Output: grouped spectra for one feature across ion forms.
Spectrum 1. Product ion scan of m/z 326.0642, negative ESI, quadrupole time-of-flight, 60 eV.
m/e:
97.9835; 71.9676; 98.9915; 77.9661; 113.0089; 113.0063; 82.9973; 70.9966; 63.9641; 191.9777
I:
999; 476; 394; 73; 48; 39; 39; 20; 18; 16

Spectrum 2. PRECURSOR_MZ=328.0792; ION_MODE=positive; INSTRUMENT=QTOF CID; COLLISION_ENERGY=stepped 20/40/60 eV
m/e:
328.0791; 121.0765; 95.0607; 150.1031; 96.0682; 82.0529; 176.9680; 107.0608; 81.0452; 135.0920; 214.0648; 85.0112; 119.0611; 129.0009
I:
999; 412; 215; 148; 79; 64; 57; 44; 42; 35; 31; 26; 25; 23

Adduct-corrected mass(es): 327.0715 from 326.0642 as [M-H]-, 327.0719 from 328.0792 as [M+H]+.
1. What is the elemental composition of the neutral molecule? C13H17N3O3S2
2. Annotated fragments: from the [M+H]+ precursor, 150.1031 C8H12N3+, 121.0765 C7H9N2+, 96.0682 C5H8N2+, 95.0607 C5H7N2+, 82.0529 C4H6N2+
3. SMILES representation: COc1ccsc1S(=O)(=O)NCC1CCc2nccn2C1
4. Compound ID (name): N-({5H,6H,7H,8H-imidazo[1,2-a]pyridin-6-yl}methyl)-3-methoxythiophene-2-sulfonamide
